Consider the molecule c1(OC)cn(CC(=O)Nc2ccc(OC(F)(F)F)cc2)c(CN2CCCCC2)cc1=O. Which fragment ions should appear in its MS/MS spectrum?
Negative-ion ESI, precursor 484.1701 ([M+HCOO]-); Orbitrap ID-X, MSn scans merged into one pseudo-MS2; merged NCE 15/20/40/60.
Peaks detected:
84.9906:277[CF3O-] 122.0248:350[C6H4NO2-] 123.0326:81[C6H5NO2-] 134.0248:211[C7H4NO2-] 136.0404:86[C7H6NO2-] 138.0560:188[C7H8NO2-] 162.0196:651[C8H4NO3-] 176.0328:270[C7H5F3NO-] 177.0431:88[C9H7NO3-] 206.1059:991[C11H14N2O2-] 220.1215:87[C12H16N2O2-] 221.1294:642[C12H17N2O2-] 235.1449:126[C13H19N2O2-] 246.1007:999[C13H14N2O3-] 261.1241:699[C14H17N2O3-] 438.1644:731[C21H23F3N3O4-]
